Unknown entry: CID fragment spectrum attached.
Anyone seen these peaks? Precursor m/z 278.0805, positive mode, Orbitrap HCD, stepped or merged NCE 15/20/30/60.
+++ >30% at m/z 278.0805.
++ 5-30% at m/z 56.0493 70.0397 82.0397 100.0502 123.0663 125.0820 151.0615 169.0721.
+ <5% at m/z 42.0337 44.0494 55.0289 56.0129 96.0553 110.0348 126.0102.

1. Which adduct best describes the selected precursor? [M+H]+
2. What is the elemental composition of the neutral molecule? C12H12ClN5O
3. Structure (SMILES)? O=C(Nc1ccccc1Cl)N1CCn2cnnc2C1
